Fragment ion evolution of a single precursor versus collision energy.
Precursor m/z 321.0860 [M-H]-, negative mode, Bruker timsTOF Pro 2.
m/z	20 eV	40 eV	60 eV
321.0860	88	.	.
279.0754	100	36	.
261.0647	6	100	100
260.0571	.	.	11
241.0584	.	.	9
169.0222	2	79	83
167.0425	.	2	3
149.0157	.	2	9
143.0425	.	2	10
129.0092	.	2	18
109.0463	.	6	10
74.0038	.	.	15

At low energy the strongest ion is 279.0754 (C14H10F3N2O-), but at high energy 261.0647 (C14H8F3N2-) outgrows it.
{"fragments": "279.0754 C14H10F3N2O-; 261.0647 C14H8F3N2-; 260.0571 C14H7F3N2-; 169.0222 C7H3F2N2O-; 109.0463 C7H6F-", "formula": "C16H13F3N2O2", "smiles": "CC(=O)Nc1cc(F)c(F)cc1NC(=O)c1ccc(F)cc1C"}
